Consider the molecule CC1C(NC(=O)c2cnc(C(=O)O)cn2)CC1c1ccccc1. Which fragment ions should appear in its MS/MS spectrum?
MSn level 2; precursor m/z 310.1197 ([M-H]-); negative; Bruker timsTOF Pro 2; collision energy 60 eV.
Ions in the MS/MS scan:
65.016 9
79.031 100 C4H3N2-
82.018 3
92.025 5 C4H2N3-
93.044 4
95.025 17 C4H3N2O-
95.033 5
118.043 2 C6H4N3-
119.047 4
120.020 11 C5H2N3O-
122.035 64 C5H4N3O-
129.047 4
183.011 3
Ion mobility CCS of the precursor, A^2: 190.5
